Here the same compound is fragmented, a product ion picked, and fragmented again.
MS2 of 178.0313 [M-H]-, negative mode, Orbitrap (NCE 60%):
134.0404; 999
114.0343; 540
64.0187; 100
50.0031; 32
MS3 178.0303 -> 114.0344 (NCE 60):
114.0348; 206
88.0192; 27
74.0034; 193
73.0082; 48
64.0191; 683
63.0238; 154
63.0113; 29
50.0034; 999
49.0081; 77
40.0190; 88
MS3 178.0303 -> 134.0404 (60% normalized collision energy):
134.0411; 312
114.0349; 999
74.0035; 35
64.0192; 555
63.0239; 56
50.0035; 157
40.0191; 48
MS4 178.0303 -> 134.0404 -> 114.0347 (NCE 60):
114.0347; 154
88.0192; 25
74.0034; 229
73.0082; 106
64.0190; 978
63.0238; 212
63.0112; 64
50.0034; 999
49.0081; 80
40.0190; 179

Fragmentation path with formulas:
C9H5FNO2- -(CHFO2)-> C8H4N-
C9H5FNO2- -(CO2)-> C8H5FN- -(FH)-> C8H4N-
Empirical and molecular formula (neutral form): C9H6FNO2. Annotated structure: O=C(O)c1c[nH]c2ccc(F)cc12.
